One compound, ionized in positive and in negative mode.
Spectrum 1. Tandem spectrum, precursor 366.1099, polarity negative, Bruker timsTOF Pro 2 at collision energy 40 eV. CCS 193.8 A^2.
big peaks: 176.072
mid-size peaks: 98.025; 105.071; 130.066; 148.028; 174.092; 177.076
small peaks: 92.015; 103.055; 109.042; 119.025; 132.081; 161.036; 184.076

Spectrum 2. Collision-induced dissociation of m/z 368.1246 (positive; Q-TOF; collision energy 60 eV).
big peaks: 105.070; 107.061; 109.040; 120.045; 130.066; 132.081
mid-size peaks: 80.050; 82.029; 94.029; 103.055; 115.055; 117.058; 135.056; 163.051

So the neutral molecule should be 367.1172 from 366.1099 as [M-H]-, 367.1173 from 368.1246 as [M+H]+.
Q: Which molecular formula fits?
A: C19H17N3O5
Q: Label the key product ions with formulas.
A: from the [M-H]- precursor, 176.072 C10H10NO2-; 174.092 C11H12NO-; 148.028 C7H4N2O2-; 130.066 C9H8N-; 105.071 C8H9-
Q: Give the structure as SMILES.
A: O=C(O)C1Cc2ccccc2CN1C(=O)CCc1nc(-c2ccoc2)no1
